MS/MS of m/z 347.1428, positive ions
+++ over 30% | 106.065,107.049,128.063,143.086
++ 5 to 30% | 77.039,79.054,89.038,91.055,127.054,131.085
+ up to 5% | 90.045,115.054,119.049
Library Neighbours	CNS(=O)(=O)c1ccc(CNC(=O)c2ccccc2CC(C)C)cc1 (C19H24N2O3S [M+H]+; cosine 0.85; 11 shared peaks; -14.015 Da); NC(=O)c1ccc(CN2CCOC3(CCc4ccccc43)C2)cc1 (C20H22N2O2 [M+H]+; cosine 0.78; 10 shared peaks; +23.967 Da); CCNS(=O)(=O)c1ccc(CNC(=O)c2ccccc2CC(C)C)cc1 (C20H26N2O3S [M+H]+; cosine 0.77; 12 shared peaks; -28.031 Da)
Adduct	[M+H]+
Formula	C18H22N2O3S
Fragments	143.086 C11H11+; 128.063 C10H8+; 107.049 C7H7O+; 106.065 C7H8N+; 77.039 C6H5+
Diagnostic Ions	91.055 = benzyl/tropylium, 77.039 = phenyl
Groups	amide; sulfonamide; benzene ring
Smiles	CC(C)Cc1ccccc1C(=O)NCc1ccc(S(N)(=O)=O)cc1
Instrument	Bruker timsTOF Pro 2
Collision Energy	60 eV
Ccs	188.4
